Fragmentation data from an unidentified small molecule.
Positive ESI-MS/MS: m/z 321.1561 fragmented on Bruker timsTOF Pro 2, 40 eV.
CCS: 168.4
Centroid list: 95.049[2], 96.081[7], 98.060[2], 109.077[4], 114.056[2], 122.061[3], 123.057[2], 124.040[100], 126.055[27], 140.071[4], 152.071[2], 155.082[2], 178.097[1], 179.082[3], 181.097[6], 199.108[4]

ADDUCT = [M+H]+
FORMULA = C15H20N4O4
SMILES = CCc1ocnc1C(=O)N1CC(N2CC(C(=O)NC)CC2=O)C1
